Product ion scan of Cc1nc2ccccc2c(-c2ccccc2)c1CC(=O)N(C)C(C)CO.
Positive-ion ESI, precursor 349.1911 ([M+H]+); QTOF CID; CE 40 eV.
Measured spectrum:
232.113   100% <C17H14N+>, 260.108   40% <C18H14NO+>, 349.192   25% <C22H25N2O2+>
217.089   8% <C16H11N+>, 231.105   6% <C17H13N+>, 230.097   5% <C17H12N+>
331.181   5% <C22H23N2O+>, 291.150   4% <C19H19N2O+>, 234.129   4% <C17H16N+>
278.118   4%, 115.055   2%
